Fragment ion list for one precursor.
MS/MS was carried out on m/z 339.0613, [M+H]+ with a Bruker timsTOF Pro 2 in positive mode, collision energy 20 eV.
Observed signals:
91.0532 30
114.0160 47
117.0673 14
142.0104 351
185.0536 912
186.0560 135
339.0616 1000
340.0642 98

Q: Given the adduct [M+H]+, what is the neutral mass? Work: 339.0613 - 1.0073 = 338.0540 Da.
formula_candidates=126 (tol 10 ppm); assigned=C15H12F2N2O3S; error=+1.0 ppm; rdbe=10
Main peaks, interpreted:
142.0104 C6H2F2NO+, loss of C9H11NO2S
114.0160 C5H2F2N+, loss of C10H11NO3S
Assigned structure O=C(c1ncc(F)cc1F)N1CCS(=O)(=O)c2ccccc2C1; molecular formula C15H12F2N2O3S.
